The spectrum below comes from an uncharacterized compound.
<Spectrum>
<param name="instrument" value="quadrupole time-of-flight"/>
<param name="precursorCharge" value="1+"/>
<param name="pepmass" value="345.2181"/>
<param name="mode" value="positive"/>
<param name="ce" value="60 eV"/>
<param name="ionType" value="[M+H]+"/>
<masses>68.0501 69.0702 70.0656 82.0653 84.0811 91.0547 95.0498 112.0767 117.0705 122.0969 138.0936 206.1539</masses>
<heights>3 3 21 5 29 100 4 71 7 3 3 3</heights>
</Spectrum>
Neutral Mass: 344.2100
Fragments: 117.0705 C9H9+, 112.0767 C6H10NO+, 91.0547 C7H7+, 84.0811 C5H10N+, 70.0656 C4H8N+
Formula: C20H28N2O3
Smiles: CC1(C(=O)N2CCC(OCCCc3ccccc3)C2)CCC(=O)NC1
Name: 5-methyl-5-[3-(3-phenylpropoxy)pyrrolidine-1-carbonyl]piperidin-2-one
